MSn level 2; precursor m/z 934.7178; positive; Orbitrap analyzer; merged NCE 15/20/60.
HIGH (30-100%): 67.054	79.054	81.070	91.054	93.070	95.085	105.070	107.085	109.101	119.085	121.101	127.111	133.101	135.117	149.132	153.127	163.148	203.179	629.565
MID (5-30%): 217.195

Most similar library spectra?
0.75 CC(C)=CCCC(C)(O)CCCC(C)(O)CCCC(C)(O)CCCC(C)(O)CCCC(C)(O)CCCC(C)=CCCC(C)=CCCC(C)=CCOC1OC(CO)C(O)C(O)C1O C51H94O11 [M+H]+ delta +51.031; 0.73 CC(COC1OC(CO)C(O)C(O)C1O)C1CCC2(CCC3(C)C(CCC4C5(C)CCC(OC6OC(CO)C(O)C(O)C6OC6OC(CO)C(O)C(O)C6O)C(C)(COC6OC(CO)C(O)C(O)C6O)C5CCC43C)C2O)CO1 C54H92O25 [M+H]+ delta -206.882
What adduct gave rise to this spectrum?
[M+NH4]+
What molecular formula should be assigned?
C51H96O13
Elemental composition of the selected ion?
C51H100NO13+
Fragmentation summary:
153.127 C10H17O+, 149.132 C11H17+, 127.111 C8H15O+, 121.101 C9H13+, 109.101 C8H13+, 107.085 C8H11+, 81.070 C6H9+, 67.054 C5H7+
Superclass/class:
Prenol lipids / Polyterpenoids
In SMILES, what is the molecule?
OC(C)(CCC=C(C)C)CCCC(C)(O)CCCC(C)(O)CCCC(C)(O)CCCC(C)(O)CCCC(C)(O)C(O)CCC(C)=CCCC(C)=CCOC1OC(CO)C(O)C(O)C1O
